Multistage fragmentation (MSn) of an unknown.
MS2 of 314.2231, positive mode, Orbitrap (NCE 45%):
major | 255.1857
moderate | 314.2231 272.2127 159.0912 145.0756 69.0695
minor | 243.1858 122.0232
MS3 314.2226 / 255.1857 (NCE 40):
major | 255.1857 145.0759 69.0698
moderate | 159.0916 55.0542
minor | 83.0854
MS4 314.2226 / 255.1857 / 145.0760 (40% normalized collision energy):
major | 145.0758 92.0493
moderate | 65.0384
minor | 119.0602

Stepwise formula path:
C19H28N3O+, minus C2H5NO gives C17H23N2+, minus C8H14 gives C9H9N2+
What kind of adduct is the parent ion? [M+H]+. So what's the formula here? C19H27N3O. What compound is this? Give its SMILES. n1c(CCNC(C)=O)n(CCC2CCCCC2)c2ccccc12.
